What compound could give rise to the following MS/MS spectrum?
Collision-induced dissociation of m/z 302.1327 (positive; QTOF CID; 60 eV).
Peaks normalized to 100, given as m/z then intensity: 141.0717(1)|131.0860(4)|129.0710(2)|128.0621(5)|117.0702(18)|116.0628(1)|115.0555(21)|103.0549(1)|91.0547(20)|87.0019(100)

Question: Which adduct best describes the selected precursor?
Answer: [M+H]+
Question: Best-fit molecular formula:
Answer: C16H19N3OS
Question: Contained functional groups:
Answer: amide, benzene ring
Question: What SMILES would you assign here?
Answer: CC(C)C1CC(CNC(=O)c2cnns2)c2ccccc21
